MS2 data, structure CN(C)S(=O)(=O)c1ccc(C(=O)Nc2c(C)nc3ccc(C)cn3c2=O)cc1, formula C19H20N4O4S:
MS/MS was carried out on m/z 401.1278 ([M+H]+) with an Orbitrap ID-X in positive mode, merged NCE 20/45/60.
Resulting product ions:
m/z & Abund \\
92.0161 & 5 \\
110.0597 & 11 \\
120.0803 & 3 \\
132.0678 & 5 \\
145.0757 & 16 \\
146.0834 & 3 \\
147.0914 & 55 \\
148.0753 & 38 \\
173.0707 & 3 \\
212.0376 & 24 \\
249.1259 & 8 \\
275.1055 & 59 \\
307.0954 & 11 \\
357.1378 & 5 \\
383.1171 & 74 \\
401.1277 & 100 \\
